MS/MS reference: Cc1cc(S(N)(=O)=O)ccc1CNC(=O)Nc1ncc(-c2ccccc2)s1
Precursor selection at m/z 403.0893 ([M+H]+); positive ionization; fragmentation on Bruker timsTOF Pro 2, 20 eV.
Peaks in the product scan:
177.0492:94 184.0435:12 203.0283:15 360.0848:16 403.0905:100
CCS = 194.2
